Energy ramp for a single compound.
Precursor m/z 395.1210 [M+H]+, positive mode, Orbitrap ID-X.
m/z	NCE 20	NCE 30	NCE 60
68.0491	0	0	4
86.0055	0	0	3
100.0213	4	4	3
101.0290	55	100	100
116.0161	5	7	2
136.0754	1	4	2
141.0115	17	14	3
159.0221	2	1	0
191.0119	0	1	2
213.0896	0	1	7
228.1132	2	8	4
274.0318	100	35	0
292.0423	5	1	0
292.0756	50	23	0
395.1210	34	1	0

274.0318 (C9H12N3O3S2+) dominates at low energy and 101.0290 (C4H7NS+) at high energy.
FRAGMENTS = 292.0756 C13H14N3O3S+, 274.0318 C9H12N3O3S2+, 101.0290 C4H7NS+
FORMULA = C17H22N4O3S2
SMILES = c1(C(=O)Nc2cc(C)cc(C)c2)cn(C)nc1S(=O)(=O)N1CCSCC1
NAME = N-(3,5-DIMETHYLPHENYL)-1-METHYL-3-(THIOMORPHOLINE-4-SULFONYL)-1H-PYRAZOLE-4-CARBOXAMIDE
